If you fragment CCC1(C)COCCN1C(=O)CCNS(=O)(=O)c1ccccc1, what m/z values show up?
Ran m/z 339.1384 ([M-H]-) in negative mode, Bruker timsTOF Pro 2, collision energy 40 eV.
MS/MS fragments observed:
mz_array = np.array([78.9723, 85.0657, 92.0497, 100.0406, 102.0560, 112.0773, 126.0922, 128.1084, 141.0013, 156.0125, 170.1193, 339.1377])
intensity_array = np.array([2, 61, 16, 24, 17, 21, 8, 21, 6, 100, 26, 5])
label = ["HNO2S-", "C5H9O-", "C6H6N-", "C4H6NO2-", "C4H8NO2-", "C6H10NO-", "C7H12NO-", "C7H14NO-", "C6H5O2S-", "C6H6NO2S-", "C9H16NO2-", "C16H23N2O4S-"]
Collision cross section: 179.7
